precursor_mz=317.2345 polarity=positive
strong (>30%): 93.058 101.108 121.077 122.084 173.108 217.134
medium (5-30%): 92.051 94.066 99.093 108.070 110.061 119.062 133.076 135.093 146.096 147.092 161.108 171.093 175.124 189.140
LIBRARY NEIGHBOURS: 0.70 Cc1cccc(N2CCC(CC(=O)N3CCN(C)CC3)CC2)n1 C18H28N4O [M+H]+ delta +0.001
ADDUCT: [M+H]+
FORMULA: C18H28N4O
FRAGMENTS: 217.134 C13H17N2O+; 189.140 C12H17N2+; 173.108 C11H13N2+; 135.093 C8H11N2+; 122.084 C7H10N2+; 121.077 C7H9N2+; 101.108 C5H13N2+; 93.058 C6H7N+
SMILES: Cc1cc(N2CCC(CC(=O)N3CCN(C)CC3)CC2)ccn1
NAME: 1-(4-methylpiperazin-1-yl)-2-[1-(2-methylpyridin-4-yl)piperidin-4-yl]ethan-1-one
INSTRUMENT: Bruker timsTOF Pro 2
COLLISION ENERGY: 60 eV
CCS: 187.2
